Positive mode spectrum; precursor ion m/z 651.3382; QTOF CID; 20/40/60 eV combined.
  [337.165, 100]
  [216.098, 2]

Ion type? [2M+Na]+
Determine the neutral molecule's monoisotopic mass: 314.1743
Composition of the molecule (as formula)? C17H22N4O2
